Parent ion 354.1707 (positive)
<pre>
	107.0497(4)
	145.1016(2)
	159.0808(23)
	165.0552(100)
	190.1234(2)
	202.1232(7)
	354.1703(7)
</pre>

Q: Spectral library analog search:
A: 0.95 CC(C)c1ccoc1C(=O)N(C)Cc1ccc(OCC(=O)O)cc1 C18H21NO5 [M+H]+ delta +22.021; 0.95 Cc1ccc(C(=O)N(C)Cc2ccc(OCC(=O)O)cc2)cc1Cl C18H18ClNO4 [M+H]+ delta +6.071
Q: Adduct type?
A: [M+H]+
Q: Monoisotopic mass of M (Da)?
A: 353.1627
Q: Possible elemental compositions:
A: C21H23NO4 (+2.0 ppm), C13H25ClF5N3 (-6.5 ppm), C19H22F3NO2 (+8.9 ppm); 49 CHNOPSFCl formulas within 10 ppm
Q: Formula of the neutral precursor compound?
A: C21H23NO4
Q: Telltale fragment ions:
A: 107.0497 = hydroxybenzyl
Q: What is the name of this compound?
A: rac-2-[4-({N-methyl-1-[(1R,2R)-2-(2-methylphenyl)cyclopropyl]formamido}methyl)phenoxy]acetic acid
Q: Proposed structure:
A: Cc1ccccc1C1CC1C(=O)N(C)Cc1ccc(OCC(=O)O)cc1
Q: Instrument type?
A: Bruker timsTOF Pro 2
Q: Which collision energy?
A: 20 eV
Q: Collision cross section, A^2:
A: 188.5
